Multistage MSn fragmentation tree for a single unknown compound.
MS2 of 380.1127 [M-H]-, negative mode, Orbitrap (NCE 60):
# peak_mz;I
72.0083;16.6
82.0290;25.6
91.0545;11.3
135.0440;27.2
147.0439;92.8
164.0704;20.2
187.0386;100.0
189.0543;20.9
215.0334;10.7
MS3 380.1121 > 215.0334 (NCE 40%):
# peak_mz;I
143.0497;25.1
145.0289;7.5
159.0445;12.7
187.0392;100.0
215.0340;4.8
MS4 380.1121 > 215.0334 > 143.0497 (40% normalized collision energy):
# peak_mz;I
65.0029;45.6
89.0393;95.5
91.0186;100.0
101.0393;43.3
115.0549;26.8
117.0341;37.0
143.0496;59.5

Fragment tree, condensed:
C21H18NO6- -(C9H11NO2)-> C12H7O4- -(C2O3)-> C10H7O-
Formula:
C21H19NO6
Which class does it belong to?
Organic acids and derivatives / Carboxylic acids and derivatives
Please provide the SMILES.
Cc1c(CC(=O)NC(Cc2ccccc2)C(=O)O)c(=O)oc2cc(O)ccc12
Identity:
EiM07-28439
